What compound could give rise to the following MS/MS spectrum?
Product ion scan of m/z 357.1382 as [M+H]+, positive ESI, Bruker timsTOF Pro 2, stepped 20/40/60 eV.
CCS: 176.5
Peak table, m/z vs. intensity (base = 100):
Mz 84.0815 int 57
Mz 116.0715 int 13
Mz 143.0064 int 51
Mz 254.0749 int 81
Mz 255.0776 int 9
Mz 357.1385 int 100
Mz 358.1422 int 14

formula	C17H22ClFN2O3
smiles	N(CC)(CC(=O)O)C1CCN(C(=O)Cc2ccc(F)cc2Cl)CC1
